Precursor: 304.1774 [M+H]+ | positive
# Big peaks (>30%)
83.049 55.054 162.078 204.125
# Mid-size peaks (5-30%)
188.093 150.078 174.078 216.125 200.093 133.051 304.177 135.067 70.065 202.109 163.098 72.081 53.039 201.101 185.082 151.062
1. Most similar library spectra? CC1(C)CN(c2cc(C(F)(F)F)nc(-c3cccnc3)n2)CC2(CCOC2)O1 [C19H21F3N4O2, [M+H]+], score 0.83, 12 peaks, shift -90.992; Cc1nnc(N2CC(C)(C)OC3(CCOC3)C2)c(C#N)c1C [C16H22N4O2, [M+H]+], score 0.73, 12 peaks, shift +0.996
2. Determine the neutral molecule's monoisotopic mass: 303.1695
3. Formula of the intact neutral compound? C15H21N5O2
4. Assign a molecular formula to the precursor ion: C15H22N5O2+
5. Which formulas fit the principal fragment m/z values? 216.125 C11H14N5+; 204.125 C10H14N5+; 188.093 C9H10N5+; 174.078 C8H8N5+; 162.078 C7H8N5+; 150.078 C6H8N5+; 83.049 C5H7O+; 55.054 C4H7+
6. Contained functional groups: morpholine; pyrazole; pyrimidine
7. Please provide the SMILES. Cn1ncc2c(N3CC(C)(C)OC4(CCOC4)C3)ncnc21
8. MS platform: Orbitrap ID-X
9. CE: 60% (normalized)
